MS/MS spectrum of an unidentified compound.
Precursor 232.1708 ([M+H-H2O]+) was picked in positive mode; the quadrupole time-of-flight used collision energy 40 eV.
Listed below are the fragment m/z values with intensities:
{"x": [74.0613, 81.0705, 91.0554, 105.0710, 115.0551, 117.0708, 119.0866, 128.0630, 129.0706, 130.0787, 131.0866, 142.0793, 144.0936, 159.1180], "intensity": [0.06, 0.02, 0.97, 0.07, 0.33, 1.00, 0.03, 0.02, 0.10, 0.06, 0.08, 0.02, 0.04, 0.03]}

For [M+H-H2O]+ the neutral molecule weighs 232.1708 + 17.0033 = 249.1741.
Q: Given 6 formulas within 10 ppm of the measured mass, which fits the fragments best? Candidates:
C12H24FNO3 +0.3 ppm, 1%
C15H23NO2 +4.9 ppm, 61%
C12H27NO2S -8.7 ppm, 1%
C15H23NO2 (+4.9 ppm, RDBE 5) gives the best fit to the product ions.
Fragment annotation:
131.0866 C10H11+, loss of C5H11NO
130.0787 C10H10+, loss of C5H12NO
129.0706 C10H9+, loss of C5H13NO
117.0708 C9H9+, loss of C6H13NO
115.0551 C9H7+, loss of C6H15NO
91.0554 C7H7+, loss of C8H15NO; benzyl/tropylium
74.0613 C3H8NO+, loss of C12H14
ID: CCC(=O)NCC(C)(Cc1ccccc1)C(C)O  FORMULA: C15H23NO2
